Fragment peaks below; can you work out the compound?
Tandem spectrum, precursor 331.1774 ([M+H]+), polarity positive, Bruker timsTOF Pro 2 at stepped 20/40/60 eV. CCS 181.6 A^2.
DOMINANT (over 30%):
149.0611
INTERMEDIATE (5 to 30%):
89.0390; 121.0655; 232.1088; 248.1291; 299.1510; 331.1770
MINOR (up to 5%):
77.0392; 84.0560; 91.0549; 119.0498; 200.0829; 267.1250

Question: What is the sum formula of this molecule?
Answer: C17H22N4O3
Question: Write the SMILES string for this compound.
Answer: COCc1cccc(C(=O)N2CC(OC)CC2c2nncn2C)c1
